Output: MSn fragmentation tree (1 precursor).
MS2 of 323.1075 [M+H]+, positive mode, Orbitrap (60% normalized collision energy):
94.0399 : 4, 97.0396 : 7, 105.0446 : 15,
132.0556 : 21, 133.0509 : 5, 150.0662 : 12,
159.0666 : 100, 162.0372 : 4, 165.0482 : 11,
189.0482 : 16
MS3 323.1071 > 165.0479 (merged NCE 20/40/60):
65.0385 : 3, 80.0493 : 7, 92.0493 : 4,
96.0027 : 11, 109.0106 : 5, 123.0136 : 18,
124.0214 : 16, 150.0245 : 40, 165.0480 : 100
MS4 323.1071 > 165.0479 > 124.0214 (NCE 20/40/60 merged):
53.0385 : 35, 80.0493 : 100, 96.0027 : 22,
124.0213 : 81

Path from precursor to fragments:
C16H15N6S+ -(C8H6N4)-> C8H9N2S+ -(C2H3N)-> C6H6NS+
Q: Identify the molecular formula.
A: C16H14N6S
Q: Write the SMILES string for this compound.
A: CN(c1nc2ccccc2s1)C1CN(c2nccnc2C#N)C1
